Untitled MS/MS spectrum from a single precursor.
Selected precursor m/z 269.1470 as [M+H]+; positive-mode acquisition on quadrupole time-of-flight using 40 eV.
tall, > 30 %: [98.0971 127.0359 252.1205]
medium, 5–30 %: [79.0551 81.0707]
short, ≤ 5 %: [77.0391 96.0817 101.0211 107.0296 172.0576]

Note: [M+H]+ assumed; M = 269.1470 - 1.0073 = 268.1397 Da.
17 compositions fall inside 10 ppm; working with C14H18F2N2O (+3.7 ppm; RDBE 6).
Assigned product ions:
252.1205 C14H16F2NO+, loss of ammonia (H3N)
127.0359 C7H5F2+, loss of C7H14N2O
98.0971 C6H12N+, loss of C8H7F2NO
81.0707 C6H9+, loss of C8H10F2N2O
So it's NCC1CCCCN1C(=O)Cc1ccc(F)cc1F, which fits C14H18F2N2O.
